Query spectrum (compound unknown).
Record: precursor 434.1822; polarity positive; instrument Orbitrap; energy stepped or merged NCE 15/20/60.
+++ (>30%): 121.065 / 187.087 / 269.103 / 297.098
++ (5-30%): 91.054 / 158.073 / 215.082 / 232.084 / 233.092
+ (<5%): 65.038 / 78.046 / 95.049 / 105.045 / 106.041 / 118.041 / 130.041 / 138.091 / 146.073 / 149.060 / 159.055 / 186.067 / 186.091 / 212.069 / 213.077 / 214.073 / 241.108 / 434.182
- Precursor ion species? [M+H]+
- Which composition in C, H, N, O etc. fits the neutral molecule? C23H23N5O4
- Elucidated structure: CCOc1ccc(-c2cc3c(=O)n(CC(=O)NCc4cccc(OC)c4)ncn3n2)cc1
